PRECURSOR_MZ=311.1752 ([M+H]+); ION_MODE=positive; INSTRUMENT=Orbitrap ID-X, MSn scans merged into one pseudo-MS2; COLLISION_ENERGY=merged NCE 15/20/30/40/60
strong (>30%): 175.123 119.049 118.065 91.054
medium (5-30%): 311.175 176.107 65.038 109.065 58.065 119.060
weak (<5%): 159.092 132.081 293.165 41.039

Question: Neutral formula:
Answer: C19H22N2O2
Question: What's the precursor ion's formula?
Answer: C19H23N2O2+
Question: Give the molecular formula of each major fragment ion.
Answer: 176.107 C11H14NO+, 175.123 C11H15N2+, 159.092 C10H11N2+, 119.049 C8H7O+, 118.065 C8H8N+, 91.054 C7H7+, 58.065 C3H8N+
Question: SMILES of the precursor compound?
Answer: Cc1cccc(C(=O)NCC(C)NC(=O)c2cccc(C)c2)c1
Question: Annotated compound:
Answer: 3-methyl-N-{1-methyl-2-[(3-methylbenzoyl)amino]ethyl}benzamide
